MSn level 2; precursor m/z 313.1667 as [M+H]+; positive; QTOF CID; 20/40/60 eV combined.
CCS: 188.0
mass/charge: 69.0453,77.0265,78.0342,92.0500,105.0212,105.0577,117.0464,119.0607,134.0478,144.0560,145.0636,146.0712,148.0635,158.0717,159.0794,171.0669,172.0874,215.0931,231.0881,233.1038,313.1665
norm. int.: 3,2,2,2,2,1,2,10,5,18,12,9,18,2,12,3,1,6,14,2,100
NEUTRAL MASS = 312.1586
CANDIDATE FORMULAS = C9H22ClFN8O (+1.6 ppm), C8H22FN8O2P (+2.2 ppm), C17H20N4O2 (+2.6 ppm), C12H21ClN8 (+5.3 ppm); 31 CHNOPSFCl formulas within 10 ppm
FORMULA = C17H20N4O2
FRAGMENTS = 231.0881 C11H11N4O2+; 215.0931 C11H11N4O+; 148.0635 C8H8N2O+; 146.0712 C8H8N3+; 144.0560 C8H6N3+; 134.0478 C7H6N2O+; 119.0607 C7H7N2+; 69.0453 C3H5N2+
NAME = 3-cyclopropyl-4-[4-(1H-imidazol-1-yl)pyridine-2-carbonyl]-3-methylmorpholine
SMILES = CC1(C2CC2)COCCN1C(=O)c1cc(-n2ccnc2)ccn1
